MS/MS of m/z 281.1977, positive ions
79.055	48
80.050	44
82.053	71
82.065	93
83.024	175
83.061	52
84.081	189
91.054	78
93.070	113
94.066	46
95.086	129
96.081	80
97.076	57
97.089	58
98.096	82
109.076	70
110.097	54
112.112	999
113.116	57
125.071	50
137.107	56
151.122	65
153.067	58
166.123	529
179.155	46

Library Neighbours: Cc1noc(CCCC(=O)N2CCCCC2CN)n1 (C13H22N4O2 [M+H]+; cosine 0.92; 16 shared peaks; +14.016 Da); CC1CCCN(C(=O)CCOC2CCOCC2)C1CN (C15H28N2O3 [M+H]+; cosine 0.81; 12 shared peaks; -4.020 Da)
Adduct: [M+H]+
Neutral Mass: 280.1899
Formula: C14H24N4O2
Smiles: C1(CN)C(C)CCCN1C(=O)CCCc1nc(C)no1
Instrument: Bruker timsTOF Pro 2
Collision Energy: 60 eV
Ccs: 161.7
